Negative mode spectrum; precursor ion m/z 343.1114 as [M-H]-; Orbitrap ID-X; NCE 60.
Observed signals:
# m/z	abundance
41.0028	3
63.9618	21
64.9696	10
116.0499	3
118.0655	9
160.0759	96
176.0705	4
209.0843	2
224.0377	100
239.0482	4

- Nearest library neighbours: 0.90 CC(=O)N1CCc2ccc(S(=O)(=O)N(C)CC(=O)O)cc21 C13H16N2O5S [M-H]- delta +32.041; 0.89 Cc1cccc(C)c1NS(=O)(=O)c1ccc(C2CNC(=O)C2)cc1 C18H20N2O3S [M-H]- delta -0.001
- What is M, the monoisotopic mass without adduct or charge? 344.1195
- what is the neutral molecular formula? C18H20N2O3S
- In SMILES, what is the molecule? CC(=O)N1CCc2cc(S(=O)(=O)NC(C)c3ccccc3)ccc21
